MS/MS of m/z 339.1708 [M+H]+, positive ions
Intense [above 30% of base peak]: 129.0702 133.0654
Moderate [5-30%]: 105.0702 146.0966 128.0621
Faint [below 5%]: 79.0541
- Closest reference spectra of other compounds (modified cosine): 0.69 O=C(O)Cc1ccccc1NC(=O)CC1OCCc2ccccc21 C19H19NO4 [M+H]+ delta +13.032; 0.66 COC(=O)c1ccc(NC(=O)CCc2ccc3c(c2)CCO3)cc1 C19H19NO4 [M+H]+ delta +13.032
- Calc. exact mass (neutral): 338.1630
- Candidate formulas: C20H22N2O3 (+1.4 ppm), C15H28FO5P (-6.8 ppm), C16H28ClFO4 (-7.4 ppm); 45 CHNOPSFCl formulas within 10 ppm
- Chemical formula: C20H22N2O3
- Major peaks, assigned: 146.0966 C10H12N+; 133.0654 C9H9O+; 129.0702 C10H9+; 128.0621 C10H8+; 105.0702 C8H9+
- Name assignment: 3-(4-hydroxy-2,3-dihydro-1H-inden-1-yl)-1-[(2-hydroxy-2,3-dihydro-1H-inden-2-yl)methyl]urea
- Structure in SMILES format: O=C(NCC1(O)Cc2ccccc2C1)NC1CCc2c(O)cccc21
- MS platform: Bruker timsTOF Pro 2
- CE: 40 eV
- CCS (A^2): 182.7
